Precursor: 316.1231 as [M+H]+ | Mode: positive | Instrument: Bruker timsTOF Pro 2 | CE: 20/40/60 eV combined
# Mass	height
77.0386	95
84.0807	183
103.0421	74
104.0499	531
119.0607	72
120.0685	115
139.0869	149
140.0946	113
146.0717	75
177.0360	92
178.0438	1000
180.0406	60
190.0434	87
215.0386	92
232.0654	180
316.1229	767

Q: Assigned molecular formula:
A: C15H17N5OS
Q: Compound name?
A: 5-(2-methylpropyl)-3-{[(5-phenyl-4H-1,2,4-triazol-3-yl)sulfanyl]methyl}-1,2,4-oxadiazole
Q: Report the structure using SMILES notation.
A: CC(C)Cc1nc(CSc2nnc(-c3ccccc3)[nH]2)no1
